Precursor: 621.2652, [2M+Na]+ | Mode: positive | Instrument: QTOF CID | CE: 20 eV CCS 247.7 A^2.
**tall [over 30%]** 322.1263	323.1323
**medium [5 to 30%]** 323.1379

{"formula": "C15H17N5O2", "rdbe": "10"}
